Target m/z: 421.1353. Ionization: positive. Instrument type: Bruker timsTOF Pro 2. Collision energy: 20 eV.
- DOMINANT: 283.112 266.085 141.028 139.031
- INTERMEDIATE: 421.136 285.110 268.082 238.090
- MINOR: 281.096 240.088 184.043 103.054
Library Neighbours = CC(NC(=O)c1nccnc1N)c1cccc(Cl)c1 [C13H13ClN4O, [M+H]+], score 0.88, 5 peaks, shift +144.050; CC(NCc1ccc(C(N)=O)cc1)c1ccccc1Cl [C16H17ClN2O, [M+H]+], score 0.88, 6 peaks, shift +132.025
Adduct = [M+H]+
Neutral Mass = 420.1274
Formula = C21H25ClN2O3S
Rdbe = 10
Groups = amide; sulfonamide; benzene ring; piperidine; aryl chloride
Smiles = Cc1ccc(S(=O)(=O)N2CCC(C(=O)NC(C)c3ccc(Cl)cc3)CC2)cc1
